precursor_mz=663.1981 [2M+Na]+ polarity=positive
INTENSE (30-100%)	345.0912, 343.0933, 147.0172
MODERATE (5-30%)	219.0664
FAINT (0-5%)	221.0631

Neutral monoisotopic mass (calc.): 320.1040
Molecular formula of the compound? C15H17ClN4O2
Functional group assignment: aniline nitrogen; urea; benzene ring; piperazine; aryl chloride
Canonical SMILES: Cc1cc(NC(=O)N2CCN(c3cccc(Cl)c3)CC2)no1
Instrument: Bruker timsTOF Pro 2
Energy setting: 40 eV
Collision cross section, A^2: 255.6
